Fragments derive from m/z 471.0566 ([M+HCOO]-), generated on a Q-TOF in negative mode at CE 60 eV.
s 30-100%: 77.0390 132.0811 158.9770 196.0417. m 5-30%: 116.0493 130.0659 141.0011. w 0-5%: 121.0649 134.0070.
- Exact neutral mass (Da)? 426.0572
- The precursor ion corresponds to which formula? C20H21Cl2N2O5S-
- Give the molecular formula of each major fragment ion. 158.9770 C7H5Cl2-, 141.0011 C6H5O2S-, 134.0070 C7H4NS-, 132.0811 C9H10N-, 130.0659 C9H8N-, 116.0493 C8H6N-, 77.0390 C6H5-
- Fragment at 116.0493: C8H6N-
- What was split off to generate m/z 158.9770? C13H16N2O5S
- Best-fit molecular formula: C19H20Cl2N2O3S
- What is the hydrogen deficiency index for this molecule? 10
- Which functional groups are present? urea, benzene ring, aryl chloride
- Name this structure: N-[1-(2,6-dichlorophenyl)propan-2-yl]-1,1-dioxo-2,3,4,5-tetrahydro-1lambda6,4-benzothiazepine-4-carboxamide
- Which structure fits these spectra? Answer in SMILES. CC(Cc1c(Cl)cccc1Cl)NC(=O)N1CCS(=O)(=O)c2ccccc2C1
